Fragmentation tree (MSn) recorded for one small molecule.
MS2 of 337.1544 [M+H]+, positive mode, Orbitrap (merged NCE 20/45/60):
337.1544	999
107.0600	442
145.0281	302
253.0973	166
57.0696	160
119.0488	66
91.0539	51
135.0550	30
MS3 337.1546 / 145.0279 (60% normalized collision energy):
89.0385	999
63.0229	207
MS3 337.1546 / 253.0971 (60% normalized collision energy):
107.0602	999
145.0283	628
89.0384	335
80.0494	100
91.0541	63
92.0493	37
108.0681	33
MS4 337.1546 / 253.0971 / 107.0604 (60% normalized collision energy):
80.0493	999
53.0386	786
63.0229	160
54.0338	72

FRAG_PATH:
C20H21N2O3+, minus C11H16N2O gives C9H5O2+
C20H21N2O3+, minus C5H8O gives C15H13N2O2+, minus C9H6O2 gives C6H7N2+
What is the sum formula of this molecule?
C20H20N2O3
Inferred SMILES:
CC(C)CC(=O)Nc1ccc(NC(=O)c2cc3ccccc3o2)cc1
